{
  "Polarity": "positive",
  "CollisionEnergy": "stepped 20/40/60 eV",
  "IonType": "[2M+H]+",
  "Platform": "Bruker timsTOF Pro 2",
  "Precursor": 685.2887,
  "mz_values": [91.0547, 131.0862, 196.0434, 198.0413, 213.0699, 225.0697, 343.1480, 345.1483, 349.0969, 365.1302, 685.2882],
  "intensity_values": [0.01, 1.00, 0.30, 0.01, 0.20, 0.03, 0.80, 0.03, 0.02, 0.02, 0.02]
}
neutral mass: 342.1402
formula: C19H22N2O2S
groups: urea, benzene ring
smiles: CS(=O)c1ccc(CNC(=O)NCc2ccc3c(c2)CCC3)cc1
